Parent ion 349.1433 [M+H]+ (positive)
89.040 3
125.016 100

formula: C17H21ClN4O2
fragments: 125.016 C7H6Cl+
diagnostic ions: 125.016 = chlorobenzyl
smiles: CC(C)N(Cc1cccc(Cl)c1)C(=O)NCc1nc(C2CC2)no1
instrument: Bruker timsTOF Pro 2
collision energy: 40 eV
ccs: 258.0
